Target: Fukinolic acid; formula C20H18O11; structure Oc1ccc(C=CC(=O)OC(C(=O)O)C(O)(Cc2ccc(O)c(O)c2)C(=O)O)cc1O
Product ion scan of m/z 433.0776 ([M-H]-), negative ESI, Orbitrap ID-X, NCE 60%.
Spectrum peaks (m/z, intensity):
m/z 135.0449 <1.00> = C8H7O2- | 123.0448 <0.60> = C7H7O2- | 109.0292 <0.47> = C6H5O2- | 72.9927 <0.21> = C2HO3- | 191.0343 <0.19> = C10H7O4- | 181.0501 <0.12> = C9H9O4- | 189.0188 <0.11> = C10H5O4- | 179.0346 <0.11> = C9H7O4-.
